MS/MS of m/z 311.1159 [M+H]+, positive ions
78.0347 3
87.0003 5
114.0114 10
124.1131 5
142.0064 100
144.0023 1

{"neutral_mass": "310.1084", "candidate_formulas": "C8H18F4N4O2S (-0.1 ppm), C15H19ClN2O3 (+0.7 ppm), C8H16ClFN8O2 (+5.6 ppm); 44 CHNOPSFCl formulas within 10 ppm", "formula": "C15H19ClN2O3", "precursor_ion": "C15H20ClN2O3+", "fragments": "142.0064 C6H5ClNO+; 124.1131 C8H14N+; 114.0114 C5H5ClN+; 78.0347 C5H4N+", "rdbe": "7", "groups": "carboxylic acid; amide; pyrrolidine; aryl chloride", "smiles": "Cn1cc(Cl)cc1C(=O)N1C(C(=O)O)CC2CCCCC21", "instrument": "Bruker timsTOF Pro 2", "collision_energy": "40 eV", "ccs": "169.0"}
